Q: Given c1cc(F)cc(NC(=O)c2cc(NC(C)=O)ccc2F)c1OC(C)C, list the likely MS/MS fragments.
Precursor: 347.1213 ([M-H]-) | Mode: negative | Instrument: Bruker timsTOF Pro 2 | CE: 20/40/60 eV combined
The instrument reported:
<5%: 136.021 243.057 284.060 | 5-30%: 82.031 90.036 110.042 269.037 304.067 | >30%: 132.046 152.016 152.052 285.069 347.122
